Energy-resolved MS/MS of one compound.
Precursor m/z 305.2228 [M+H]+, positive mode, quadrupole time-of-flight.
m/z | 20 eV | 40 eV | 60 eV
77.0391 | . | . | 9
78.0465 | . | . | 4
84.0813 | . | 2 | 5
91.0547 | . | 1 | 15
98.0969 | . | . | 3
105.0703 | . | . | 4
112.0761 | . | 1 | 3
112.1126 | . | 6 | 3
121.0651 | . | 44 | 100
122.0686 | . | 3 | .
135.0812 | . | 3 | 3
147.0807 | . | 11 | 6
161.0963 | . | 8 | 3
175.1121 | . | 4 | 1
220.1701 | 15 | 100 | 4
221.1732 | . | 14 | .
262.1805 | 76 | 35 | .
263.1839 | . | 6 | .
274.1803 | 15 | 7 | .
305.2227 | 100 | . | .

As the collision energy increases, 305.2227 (C18H29N2O2+) gives way to 121.0651 (C8H9O+) as the dominant ion.
Q: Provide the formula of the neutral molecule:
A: C18H28N2O2
Q: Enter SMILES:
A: CNCCC(=O)N1CCC(CCc2ccc(OC)cc2)CC1
